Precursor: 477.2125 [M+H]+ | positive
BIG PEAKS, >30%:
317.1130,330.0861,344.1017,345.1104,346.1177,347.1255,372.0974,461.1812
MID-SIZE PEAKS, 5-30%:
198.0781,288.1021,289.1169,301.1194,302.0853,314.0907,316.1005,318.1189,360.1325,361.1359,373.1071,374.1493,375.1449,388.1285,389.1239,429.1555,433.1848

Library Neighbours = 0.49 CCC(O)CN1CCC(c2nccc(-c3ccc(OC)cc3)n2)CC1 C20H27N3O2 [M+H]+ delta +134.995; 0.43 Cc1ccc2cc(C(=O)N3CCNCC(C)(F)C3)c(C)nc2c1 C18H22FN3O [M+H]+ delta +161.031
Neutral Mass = 476.2060
Candidate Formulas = C19H31ClF2N8S (+0.7 ppm), C26H28N4O5 (-1.6 ppm), C16H37N4O8PS (-3.7 ppm); 123 CHNOPSFCl formulas within 5 ppm
Formula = C26H28N4O5
Precursor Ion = C26H29N4O5+
Rdbe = 15
Class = Phenylpyridines
Smiles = COCCCNC(=O)c1cc(-c2ccc(OC)c(OC)c2)nc2n[nH]c(-c3ccc(OC)cc3)c12
Instrument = Orbitrap ID-X
Collision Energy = 60% (normalized)
